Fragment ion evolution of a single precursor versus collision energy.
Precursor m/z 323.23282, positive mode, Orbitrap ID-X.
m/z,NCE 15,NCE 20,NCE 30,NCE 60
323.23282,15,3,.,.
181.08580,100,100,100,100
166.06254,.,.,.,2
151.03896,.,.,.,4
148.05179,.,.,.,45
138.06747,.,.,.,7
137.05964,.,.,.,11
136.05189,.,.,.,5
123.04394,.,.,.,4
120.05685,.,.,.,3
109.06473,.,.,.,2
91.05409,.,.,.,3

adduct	[M+H]+
fragments	181.08580 C10H13O3+; 148.05179 C9H8O2+; 137.05964 C8H9O2+
formula	C18H30N2O3
smiles	CCC(C)N1CCN(Cc2cc(OC)c(OC)c(OC)c2)CC1
